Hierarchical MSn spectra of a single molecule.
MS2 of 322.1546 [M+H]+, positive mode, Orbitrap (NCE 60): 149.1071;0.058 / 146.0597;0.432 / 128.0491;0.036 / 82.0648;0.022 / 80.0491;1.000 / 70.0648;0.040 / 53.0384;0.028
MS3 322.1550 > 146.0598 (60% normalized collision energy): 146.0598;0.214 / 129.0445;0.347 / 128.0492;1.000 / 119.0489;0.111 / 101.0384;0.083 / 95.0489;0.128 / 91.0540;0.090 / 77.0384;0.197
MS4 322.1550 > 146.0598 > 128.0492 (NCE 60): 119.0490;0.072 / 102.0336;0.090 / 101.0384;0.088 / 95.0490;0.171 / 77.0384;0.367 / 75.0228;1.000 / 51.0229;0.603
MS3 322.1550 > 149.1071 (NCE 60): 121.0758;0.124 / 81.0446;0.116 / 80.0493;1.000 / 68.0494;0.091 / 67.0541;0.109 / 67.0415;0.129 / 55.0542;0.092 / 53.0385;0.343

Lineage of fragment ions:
C19H20N3O2+ -(C10H12N2O)-> C9H8NO+ -(H2O)-> C9H6N+
C19H20N3O2+ -(C10H7NO2)-> C9H13N2+
Q: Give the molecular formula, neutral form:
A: C19H19N3O2
Q: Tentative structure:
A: O=C(Cn1cccc1)N1CCC(Oc2ccc3ccccc3n2)C1
Q: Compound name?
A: 2-(1H-pyrrol-1-yl)-1-(3-(quinolin-2-yloxy)pyrrolidin-1-yl)ethanone
